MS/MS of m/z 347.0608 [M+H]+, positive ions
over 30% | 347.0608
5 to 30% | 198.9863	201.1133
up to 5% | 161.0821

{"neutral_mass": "346.0542", "formula": "C14H15BrN6", "precursor_ion": "C14H16BrN6+", "fragments": "201.1133 C11H13N4+, 198.9863 C7H8BrN2+", "smiles": "c1nn(CC2CN(c3nc4cccnc4n3C)C2)cc1Br", "instrument": "Orbitrap ID-X", "collision_energy": "20% (normalized)"}
